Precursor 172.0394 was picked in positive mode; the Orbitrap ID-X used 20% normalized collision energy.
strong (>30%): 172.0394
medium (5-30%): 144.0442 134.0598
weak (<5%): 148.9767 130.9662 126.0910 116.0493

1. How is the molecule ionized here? [M+H-H2O]+
2. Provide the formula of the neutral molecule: C10H7NO3
3. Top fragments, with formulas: 144.0442 C9H6NO+
4. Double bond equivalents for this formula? 8
5. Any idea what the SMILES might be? O=C(O)c1ccc2cccnc2c1O
